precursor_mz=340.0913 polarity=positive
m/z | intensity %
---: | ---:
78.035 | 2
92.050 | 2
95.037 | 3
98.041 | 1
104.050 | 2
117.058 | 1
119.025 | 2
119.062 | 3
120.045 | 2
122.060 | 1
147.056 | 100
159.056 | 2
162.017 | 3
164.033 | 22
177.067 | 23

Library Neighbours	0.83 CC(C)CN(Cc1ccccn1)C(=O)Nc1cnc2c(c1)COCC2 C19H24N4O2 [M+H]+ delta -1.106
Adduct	[M+H]+
Formula	C15H12F3N3O3
Groups	amide, pyridine, trifluoromethyl
Smiles	O=C(Nc1cnc2c(c1)COCC2)c1ccc(OC(F)(F)F)cn1
Instrument	Bruker timsTOF Pro 2
Collision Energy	60 eV
Ccs	177.3
